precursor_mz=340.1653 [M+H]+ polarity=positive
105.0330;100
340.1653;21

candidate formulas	C19H21N3O3 (-0.8 ppm), C14H30ClN3S2 (+3.1 ppm), C13H27Cl2N5O (-3.7 ppm); 21 CHNOPSFCl formulas within 5 ppm
formula	C19H21N3O3
fragments	105.0330 C7H5O+
smiles	CCc1cc(C(=O)N2CCN(C(=O)c3ccccc3)CC2)cc(=O)[nH]1
name	4-(4-benzoylpiperazine-1-carbonyl)-6-ethyl-1,2-dihydropyridin-2-one
instrument	Orbitrap ID-X
collision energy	NCE 20%
